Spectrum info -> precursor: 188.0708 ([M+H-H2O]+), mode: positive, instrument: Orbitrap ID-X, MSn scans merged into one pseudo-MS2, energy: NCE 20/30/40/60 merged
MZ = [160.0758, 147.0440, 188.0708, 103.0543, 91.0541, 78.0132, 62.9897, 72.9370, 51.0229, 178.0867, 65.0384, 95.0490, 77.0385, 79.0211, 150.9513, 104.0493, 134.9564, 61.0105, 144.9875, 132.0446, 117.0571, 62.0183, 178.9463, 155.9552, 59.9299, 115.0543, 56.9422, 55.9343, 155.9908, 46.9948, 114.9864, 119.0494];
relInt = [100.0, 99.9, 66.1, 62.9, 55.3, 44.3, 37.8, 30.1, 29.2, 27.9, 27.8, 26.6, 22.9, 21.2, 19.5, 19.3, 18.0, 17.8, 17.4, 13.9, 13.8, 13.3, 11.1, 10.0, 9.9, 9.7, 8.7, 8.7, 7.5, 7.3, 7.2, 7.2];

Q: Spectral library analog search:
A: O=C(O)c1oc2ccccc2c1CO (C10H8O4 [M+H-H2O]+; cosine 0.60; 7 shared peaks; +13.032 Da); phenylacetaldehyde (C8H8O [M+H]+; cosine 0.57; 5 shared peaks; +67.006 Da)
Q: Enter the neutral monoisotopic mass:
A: 205.0739
Q: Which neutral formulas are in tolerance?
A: C11H11NO3 (+1.0 ppm), C9H13F2NS (+2.0 ppm), C8H12FNO4 (-4.6 ppm)
Q: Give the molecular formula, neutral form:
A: C11H11NO3
Q: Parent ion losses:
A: CO (carbon monoxide) to 160.0758
Q: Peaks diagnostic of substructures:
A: 77.0385 = phenyl
Q: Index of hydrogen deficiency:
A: 7
Q: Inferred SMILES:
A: O=C(O)c1cccc(N2CCCC2=O)c1
